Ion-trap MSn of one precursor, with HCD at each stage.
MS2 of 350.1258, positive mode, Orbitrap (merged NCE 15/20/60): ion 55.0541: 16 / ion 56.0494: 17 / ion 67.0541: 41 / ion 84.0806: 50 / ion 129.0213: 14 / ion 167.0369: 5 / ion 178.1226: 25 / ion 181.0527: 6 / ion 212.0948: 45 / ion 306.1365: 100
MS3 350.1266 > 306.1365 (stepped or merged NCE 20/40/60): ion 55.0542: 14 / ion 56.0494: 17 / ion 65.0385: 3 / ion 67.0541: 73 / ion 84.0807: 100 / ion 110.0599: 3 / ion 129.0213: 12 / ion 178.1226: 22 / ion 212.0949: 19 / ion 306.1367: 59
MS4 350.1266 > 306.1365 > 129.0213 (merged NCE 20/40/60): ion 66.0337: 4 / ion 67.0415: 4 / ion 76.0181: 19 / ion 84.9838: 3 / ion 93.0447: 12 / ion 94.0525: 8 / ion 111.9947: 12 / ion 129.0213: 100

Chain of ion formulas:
C17H21ClN3O3+ -(CO2)-> C16H21ClN3O+ -(C11H15NO)-> C5H6ClN2+
Q: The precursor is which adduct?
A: [M+H]+
Q: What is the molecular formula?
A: C17H20ClN3O3
Q: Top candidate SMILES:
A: O=C(O)C1(C(=O)N2CCC(Nc3ncccc3Cl)CC2)CC=CC1
